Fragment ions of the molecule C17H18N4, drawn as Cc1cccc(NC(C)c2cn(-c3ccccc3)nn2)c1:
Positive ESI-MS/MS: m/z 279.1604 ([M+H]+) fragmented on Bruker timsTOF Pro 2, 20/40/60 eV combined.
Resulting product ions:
m/z: 77.039 91.055 104.050 115.055 127.055 128.052 142.066 143.074 144.082 158.098 279.161
I(rel): 24 5 28 10 5 5 4 25 100 5 3
CCS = 169.8
